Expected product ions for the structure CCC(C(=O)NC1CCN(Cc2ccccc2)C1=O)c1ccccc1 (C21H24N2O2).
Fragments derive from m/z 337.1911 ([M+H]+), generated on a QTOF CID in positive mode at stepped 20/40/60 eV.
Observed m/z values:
abundant [30-100%]: 91.0550 [C7H7+],191.1189 [C11H15N2O+]
less abundant [5-30%]: 119.0860 [C9H11+],120.0818 [C8H10N+],319.1813 [C21H23N2O+],337.1916 [C21H25N2O2+]
low abundance [0-5%]: 175.0992 [C11H13NO+],174.0918 [C11H12NO+]
